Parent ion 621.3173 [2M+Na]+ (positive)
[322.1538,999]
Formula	C17H21N3O2
Precursor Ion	C34H42N6NaO4+
Instrument	Bruker timsTOF Pro 2
Collision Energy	60 eV
Ccs	244.2
